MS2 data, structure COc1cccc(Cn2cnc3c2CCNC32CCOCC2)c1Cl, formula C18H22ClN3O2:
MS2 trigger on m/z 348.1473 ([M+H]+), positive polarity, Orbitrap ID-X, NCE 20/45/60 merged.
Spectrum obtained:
strong (>30%): 155.0258 [C8H8ClO+] 348.1472 [C18H23ClN3O2+]
medium (5-30%): 91.0540 [C7H7+] 105.0333 [C7H5O+] 125.0151 [C7H6Cl+] 319.1209 [C17H20ClN2O2+]
weak (<5%): 89.0384 [C7H5+] 133.0760 [C8H9N2+] 135.0917 [C8H11N2+] 143.0258 [C7H8ClO+] 145.0760 [C9H9N2+] 147.0917 [C9H11N2+] 150.0914 289.1108 [C16H18ClN2O+] 301.1105 [C17H18ClN2O+] 331.1209 [C18H20ClN2O2+]
